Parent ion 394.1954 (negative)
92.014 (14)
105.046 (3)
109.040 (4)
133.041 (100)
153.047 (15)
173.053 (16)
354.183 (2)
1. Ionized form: [M-H]-
2. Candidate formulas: C20H27F2N3O3 (+1.6 ppm), C17H31ClF5NO (+3.1 ppm), C12H28F3N5O6 (+8.9 ppm); 62 CHNOPSFCl formulas within 10 ppm
3. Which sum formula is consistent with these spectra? C20H27F2N3O3
4. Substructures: amide; pyridine
5. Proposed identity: 4-cyclopentaneamido-N-[6-(2,2-difluoroethoxy)pyridin-2-yl]cyclohexane-1-carboxamide
6. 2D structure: c1(OCC(F)F)cccc(NC(=O)C2CCC(NC(=O)C3CCCC3)CC2)n1
7. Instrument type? Bruker timsTOF Pro 2
8. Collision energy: 40 eV
9. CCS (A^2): 194.2
